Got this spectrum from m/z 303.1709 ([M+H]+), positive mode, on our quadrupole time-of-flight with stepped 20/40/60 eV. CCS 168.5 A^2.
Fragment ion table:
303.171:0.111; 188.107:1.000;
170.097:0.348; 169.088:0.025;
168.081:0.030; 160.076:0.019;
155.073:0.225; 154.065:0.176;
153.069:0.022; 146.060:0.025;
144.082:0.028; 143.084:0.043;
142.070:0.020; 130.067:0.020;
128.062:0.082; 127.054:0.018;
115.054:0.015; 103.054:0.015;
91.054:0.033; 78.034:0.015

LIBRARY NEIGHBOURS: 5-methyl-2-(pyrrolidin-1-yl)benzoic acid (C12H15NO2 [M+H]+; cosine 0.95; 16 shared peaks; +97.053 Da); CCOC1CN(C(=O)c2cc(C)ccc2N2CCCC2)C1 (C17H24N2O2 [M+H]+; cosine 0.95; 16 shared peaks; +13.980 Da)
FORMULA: C17H22N2O3
FRAGMENTS: 188.107 C12H14NO+, 170.097 C12H12N+, 155.073 C11H9N+, 154.065 C11H8N+, 128.062 C10H8+
SMILES: Cc1ccc(N2CCCC2)c(C(=O)N2CCC(C(=O)O)C2)c1
